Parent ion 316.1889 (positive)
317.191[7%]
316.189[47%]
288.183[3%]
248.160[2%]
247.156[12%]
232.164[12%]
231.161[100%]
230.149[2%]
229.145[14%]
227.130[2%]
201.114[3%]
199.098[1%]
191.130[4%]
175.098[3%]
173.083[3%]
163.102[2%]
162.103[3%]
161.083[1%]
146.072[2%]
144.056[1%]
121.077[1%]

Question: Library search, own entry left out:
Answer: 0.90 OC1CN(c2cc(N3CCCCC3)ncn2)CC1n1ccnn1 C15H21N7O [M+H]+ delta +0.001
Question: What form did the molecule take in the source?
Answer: [M+H]+
Question: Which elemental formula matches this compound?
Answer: C15H21N7O
Question: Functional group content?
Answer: alcohol; piperidine; pyrrolidine; pyrimidine
Question: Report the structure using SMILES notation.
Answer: OC1CN(c2ccnc(N3CCCCC3)n2)CC1n1ccnn1
Question: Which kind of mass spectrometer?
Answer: Bruker timsTOF Pro 2
Question: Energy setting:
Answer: stepped 20/40/60 eV
Question: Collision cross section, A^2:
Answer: 177.0
